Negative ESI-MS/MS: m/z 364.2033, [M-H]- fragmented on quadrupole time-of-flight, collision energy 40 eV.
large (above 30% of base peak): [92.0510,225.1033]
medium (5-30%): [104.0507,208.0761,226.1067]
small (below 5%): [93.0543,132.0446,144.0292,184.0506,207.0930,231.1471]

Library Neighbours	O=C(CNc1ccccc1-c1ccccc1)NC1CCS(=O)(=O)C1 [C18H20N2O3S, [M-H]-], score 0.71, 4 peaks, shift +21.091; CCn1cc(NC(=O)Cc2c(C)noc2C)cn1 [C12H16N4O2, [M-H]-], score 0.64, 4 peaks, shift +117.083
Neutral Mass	365.2103
Candidate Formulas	C22H27N3O2 (+0.7 ppm), C17H28ClN7 (+3.0 ppm), C11H27N9O5 (-8.0 ppm); 33 CHNOPSFCl formulas within 10 ppm
Formula	C22H27N3O2
Smiles	O=C(CN1CCCCCC1)Nc1ccccc1C(=O)NCc1ccccc1
